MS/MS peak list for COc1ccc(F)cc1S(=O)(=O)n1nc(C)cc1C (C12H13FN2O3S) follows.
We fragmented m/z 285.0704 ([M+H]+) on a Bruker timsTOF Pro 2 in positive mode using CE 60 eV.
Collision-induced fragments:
73.0075 [2](C6H+) 74.0154 [21](C6H2+) 75.0231 [55](C6H3+) 77.0387 [26](C6H5+) 81.0137 [5](C5H2F+) 82.0213 [14](C5H3F+) 95.0294 [100](C6H4F+) 97.0445 [4](C6H6F+) 110.0166 [23](C6H3FO+) 113.0395 [2](C6H6FO+)
